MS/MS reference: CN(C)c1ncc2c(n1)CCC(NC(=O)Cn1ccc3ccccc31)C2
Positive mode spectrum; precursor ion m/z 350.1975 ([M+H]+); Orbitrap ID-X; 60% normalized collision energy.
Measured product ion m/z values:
Short (≤ 5 %): [79.0540	92.0492 [C6H6N+]	119.0602 [C7H7N2+]	149.1072 [C9H13N2+]	165.0656]
Medium (5–30 %): [71.0602	106.0649	130.0649 [C9H8N+]	132.0679 [C8H8N2+]	133.0758 [C8H9N2+]	161.0946 [C9H11N3+]	174.1026 [C10H12N3+]]
Tall (> 30 %): [176.1181 [C10H14N3+]]
